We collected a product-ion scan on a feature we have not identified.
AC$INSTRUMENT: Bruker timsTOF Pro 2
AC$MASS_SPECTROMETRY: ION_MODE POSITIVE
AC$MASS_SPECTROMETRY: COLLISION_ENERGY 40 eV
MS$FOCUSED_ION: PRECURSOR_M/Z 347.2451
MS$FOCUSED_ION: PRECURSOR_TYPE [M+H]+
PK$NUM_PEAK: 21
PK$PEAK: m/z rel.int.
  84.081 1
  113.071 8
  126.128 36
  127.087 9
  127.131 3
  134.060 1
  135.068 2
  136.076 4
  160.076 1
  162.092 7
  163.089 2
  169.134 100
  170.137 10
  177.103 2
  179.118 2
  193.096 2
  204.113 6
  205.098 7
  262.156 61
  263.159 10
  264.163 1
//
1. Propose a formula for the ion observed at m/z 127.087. C6H11N2O+
2. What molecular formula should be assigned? C19H30N4O2
3. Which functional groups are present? phenol, tertiary amine, aniline nitrogen, urea, benzene ring, piperidine, piperazine
4. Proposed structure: CC(CN1CCCCC1)NC(=O)N1CCN(c2cccc(O)c2)CC1
